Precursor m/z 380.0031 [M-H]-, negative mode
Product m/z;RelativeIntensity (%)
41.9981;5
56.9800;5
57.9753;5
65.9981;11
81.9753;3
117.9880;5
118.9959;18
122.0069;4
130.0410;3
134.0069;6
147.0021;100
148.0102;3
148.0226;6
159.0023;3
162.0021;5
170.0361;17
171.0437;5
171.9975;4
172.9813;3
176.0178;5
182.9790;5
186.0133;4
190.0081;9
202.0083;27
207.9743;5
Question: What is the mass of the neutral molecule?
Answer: 381.0106
Question: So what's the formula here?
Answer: C16H13Cl2N3O2S
Question: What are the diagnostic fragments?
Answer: 41.9981 = cyanate
Question: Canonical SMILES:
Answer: c1(-c2ccc(Cl)s2)[nH]ncc1C(=O)NCC(O)c1cccc(Cl)c1
Question: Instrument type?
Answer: Orbitrap ID-X
Question: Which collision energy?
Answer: NCE 60%
